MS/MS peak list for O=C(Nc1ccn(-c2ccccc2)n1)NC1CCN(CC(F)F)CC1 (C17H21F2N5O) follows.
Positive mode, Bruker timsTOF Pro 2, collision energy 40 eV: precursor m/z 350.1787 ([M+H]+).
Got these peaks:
118.0656	33
119.0621	23
143.0609	62	C9H7N2+
148.0939	156	C7H12F2N+
186.0668	999	C10H8N3O+
